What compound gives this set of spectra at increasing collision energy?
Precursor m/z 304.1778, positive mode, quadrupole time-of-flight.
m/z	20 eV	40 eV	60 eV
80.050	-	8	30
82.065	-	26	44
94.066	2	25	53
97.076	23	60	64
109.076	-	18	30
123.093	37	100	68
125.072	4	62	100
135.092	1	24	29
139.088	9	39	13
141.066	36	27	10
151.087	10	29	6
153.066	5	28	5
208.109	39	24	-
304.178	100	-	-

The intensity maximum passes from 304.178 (C15H22N5O2+) at low energy to 125.072 (C6H9N2O+) at high energy.
{"adduct": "[M+H]+", "formula": "C15H21N5O2", "smiles": "c1(C)cc(C)n(C2CN(Cc3cc(=O)n(C)c(=O)n3C)C2)n1"}
